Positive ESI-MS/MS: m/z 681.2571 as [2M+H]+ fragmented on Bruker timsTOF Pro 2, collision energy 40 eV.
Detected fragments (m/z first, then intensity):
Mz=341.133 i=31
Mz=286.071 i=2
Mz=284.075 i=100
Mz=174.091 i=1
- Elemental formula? C19H20N2O2S
- Major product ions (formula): 284.075 C16H14NO2S+
- Tentative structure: O=C(NC1CC1)c1ccc(CNC(=O)c2sccc2C2CC2)cc1
